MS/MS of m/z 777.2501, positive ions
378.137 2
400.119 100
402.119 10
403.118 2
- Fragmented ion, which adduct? [2M+Na]+
- Formula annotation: C19H23NO5S
- Instrument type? Bruker timsTOF Pro 2
- CE: 20 eV
- CCS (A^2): 283.4
